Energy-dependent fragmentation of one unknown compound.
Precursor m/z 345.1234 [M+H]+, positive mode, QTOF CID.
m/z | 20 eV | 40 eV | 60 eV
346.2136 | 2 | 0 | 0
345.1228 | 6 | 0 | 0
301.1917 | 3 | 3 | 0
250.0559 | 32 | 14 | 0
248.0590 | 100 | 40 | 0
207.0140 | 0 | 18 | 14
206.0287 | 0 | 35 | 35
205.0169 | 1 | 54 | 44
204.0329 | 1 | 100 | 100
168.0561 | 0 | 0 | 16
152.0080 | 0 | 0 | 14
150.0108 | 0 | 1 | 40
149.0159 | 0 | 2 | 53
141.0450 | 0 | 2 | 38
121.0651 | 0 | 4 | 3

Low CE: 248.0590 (C12H11ClN3O+) most intense. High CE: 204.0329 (C10H7ClN3+) most intense.
Formula:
C16H17ClN6O
Which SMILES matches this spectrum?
CCc1nncn1CCNC(=O)c1cc(-c2ccccc2Cl)[nH]n1
